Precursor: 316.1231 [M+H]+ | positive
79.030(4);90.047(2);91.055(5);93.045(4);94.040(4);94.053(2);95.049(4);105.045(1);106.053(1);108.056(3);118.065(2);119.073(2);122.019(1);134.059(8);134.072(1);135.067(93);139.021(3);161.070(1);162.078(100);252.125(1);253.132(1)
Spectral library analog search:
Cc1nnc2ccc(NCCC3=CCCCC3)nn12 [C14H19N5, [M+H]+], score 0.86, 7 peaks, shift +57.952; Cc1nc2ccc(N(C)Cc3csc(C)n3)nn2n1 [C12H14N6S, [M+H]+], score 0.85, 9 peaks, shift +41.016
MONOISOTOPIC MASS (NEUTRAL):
315.1154
Formula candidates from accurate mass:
C15H17N5OS (+1.4 ppm), C13H24Cl2FNO2 (-3.1 ppm), C14H22ClN3OS (-4.4 ppm); 42 CHNOPSFCl formulas within 10 ppm
Elemental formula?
C15H17N5OS
Candidate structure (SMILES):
Cc1nnc2ccc(N(C)Cc3ccc(S(C)=O)cc3)nn12
MS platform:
Bruker timsTOF Pro 2
Collision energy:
60 eV
CCS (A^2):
180.1
